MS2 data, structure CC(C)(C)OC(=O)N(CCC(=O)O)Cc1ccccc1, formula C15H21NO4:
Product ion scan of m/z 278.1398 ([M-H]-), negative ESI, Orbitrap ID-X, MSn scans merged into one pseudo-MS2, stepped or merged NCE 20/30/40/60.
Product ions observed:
+++ [30-100%] | 278.140; 132.045; 104.050
++ [5-30%] | 57.034; 178.087; 102.035; 204.066; 73.065; 160.076; 41.998; 59.014; 117.071
+ [0-5%] | 206.118; 57.993; 118.029; 90.034
